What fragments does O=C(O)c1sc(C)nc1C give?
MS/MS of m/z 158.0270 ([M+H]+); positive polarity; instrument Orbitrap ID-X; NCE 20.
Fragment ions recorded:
# MZ,Relative,label
73.0103,44,
79.0209,415,
80.0243,248,
114.0370,100,C5H8NS+
158.0270,999,C6H8NO2S+
